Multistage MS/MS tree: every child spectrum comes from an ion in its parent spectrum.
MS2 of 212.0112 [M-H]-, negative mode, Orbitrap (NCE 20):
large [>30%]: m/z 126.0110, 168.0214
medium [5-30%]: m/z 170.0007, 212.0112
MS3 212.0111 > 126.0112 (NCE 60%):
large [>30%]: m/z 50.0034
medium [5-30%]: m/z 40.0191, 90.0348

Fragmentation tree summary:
C9H7ClNO3- -(C3H2O3)-> C6H5ClN-
FORMULA	C9H8ClNO3
SMILES	CC(=O)Nc1cc(Cl)ccc1C(=O)O
NAME	2-acetamido-4-chlorobenzoic acid
